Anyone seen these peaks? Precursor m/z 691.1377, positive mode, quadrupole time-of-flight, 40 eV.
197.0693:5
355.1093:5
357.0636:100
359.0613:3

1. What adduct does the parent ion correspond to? [2M+Na]+
2. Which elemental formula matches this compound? C14H14N4O4S
3. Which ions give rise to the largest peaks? 197.0693 C10H10N2NaO+
4. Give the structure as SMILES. COc1cccc(-n2ccnc2S(=O)(=O)Cc2noc(C)n2)c1
